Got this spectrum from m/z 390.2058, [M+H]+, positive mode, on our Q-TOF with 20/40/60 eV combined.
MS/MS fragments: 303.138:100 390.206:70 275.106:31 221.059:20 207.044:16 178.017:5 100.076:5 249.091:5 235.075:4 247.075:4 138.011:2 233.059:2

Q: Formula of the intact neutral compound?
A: C20H28ClN5O
Q: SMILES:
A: CCn1c(-c2ccccc2Cl)nnc1N1CCCC(CN2CCOCC2)C1
